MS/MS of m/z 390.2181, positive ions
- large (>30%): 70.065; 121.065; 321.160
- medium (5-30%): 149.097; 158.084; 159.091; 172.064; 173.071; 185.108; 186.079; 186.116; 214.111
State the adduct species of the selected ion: [M+H]+. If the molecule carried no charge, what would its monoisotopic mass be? 389.2103. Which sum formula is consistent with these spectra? C24H27N3O2. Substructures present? lactam; benzene ring; imidazole. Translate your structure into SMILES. C=CCN1CC(c2nc3ccccc3n2CCCOc2ccccc2C)CC1=O. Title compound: 4-{1-[3-(2-methylphenoxy)propyl]-1H-1,3-benzodiazol-2-yl}-1-(prop-2-en-1-yl)pyrrolidin-2-one. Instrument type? Bruker timsTOF Pro 2. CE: 40 eV. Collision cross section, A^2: 192.1.
